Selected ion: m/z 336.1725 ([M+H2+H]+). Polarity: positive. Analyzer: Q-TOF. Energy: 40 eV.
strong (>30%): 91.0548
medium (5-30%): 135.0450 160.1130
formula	C17H23N3O2S
smiles	COc1ccc(CCCNC(=O)NCc2nc(C)c(C)s2)cc1
